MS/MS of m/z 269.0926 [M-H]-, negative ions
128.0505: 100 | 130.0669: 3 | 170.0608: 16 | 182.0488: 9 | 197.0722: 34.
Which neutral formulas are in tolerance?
C10H15ClN6O (+1.1 ppm), C13H16F2N2S (-1.3 ppm), C15H14N2O3 (-2.1 ppm), C10H17F3N2OS (-5.5 ppm), C12H21ClF2S (-8.1 ppm); 28 CHNOPSFCl formulas within 10 ppm
Top-ranked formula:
C15H14N2O3
The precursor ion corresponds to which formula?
C15H13N2O3-
Substructures:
carboxylic acid, amide, benzene ring, pyridine
Which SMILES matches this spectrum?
O=C(NC1(C(=O)O)CCC1)c1ccc2ncccc2c1
Instrument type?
Bruker timsTOF Pro 2
CE:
40 eV
CCS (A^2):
169.1
